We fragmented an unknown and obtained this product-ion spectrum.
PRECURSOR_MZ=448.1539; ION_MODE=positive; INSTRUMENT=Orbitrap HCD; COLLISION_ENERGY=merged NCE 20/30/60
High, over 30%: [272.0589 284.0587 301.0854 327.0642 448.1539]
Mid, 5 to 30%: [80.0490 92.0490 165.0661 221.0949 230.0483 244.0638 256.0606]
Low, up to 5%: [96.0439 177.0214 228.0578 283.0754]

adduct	[M+H]+
precursor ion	C24H23ClN5O2+
formula	C24H22ClN5O2
groups	urea, benzene ring, pyrazole, pyrimidine, aryl chloride
smiles	c1cccc(-c2cc3nc4c(c(=O)n3[nH]2)CN(C(=O)Nc2ccc(CC)cc2)CC4)c1Cl
